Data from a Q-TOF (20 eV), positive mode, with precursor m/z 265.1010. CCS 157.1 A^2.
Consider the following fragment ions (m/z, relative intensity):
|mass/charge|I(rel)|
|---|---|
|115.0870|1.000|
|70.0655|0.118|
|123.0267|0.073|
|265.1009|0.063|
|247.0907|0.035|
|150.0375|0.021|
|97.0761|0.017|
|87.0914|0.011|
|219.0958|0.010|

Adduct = [M+H]+
Formula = C13H16N2O2S
Name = N-(2-oxopiperidin-3-yl)-2-(phenylsulfanyl)acetamide
Smiles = O=C(CSc1ccccc1)NC1CCCNC1=O
